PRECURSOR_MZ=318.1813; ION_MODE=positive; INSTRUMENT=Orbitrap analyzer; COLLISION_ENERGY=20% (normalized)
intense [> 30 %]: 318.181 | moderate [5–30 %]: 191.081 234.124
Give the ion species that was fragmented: [M+H]+. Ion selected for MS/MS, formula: C17H24N3O3+. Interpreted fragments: 234.124 C12H16N3O2+; 191.081 C10H11N2O2+. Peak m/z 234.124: C12H16N3O2+. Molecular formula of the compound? C17H23N3O3. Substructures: amide, pyridine, morpholine. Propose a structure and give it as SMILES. C1CN(C(=O)c2ccnc(NC(=O)C(C)C)c2)C(C2CC2)CO1.
